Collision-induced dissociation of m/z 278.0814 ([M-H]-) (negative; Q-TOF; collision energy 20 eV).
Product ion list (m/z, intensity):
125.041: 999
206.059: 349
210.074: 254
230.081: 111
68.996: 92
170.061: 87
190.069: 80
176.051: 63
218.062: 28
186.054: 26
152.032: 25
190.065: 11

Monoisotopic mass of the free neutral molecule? 279.0882. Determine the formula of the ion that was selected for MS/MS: C12H12F4NO2-. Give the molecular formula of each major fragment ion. 210.074 C11H10F2NO-; 206.059 C9H8F4N-; 170.061 C11H8NO-; 125.041 C7H6FO-; 68.996 CF3-. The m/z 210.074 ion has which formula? C11H10F2NO-. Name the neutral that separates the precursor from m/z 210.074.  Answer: CH2F2O. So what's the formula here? C12H13F4NO2. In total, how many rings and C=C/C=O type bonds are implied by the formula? 5. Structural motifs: amide; benzene ring; trifluoromethyl; aryl fluoride. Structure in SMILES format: Fc1ccc(C)cc1OC(C)C(=O)NCC(F)(F)F.
